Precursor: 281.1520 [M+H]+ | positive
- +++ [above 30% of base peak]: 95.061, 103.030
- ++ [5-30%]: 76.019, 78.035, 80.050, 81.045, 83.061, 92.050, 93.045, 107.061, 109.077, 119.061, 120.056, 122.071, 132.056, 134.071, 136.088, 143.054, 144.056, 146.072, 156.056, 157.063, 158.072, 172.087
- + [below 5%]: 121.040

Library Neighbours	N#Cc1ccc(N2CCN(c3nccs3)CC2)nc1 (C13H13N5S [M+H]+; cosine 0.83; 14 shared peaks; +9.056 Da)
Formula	C15H16N6
Fragments	120.056 C6H6N3+, 103.030 C6H3N2+, 95.061 C5H7N2+, 93.045 C5H5N2+, 76.019 C5H2N+
Rdbe	11
Smiles	Cc1nccnc1N1CCN(c2cccc(C#N)n2)CC1
Instrument	Bruker timsTOF Pro 2
Collision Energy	60 eV
Ccs	157.7
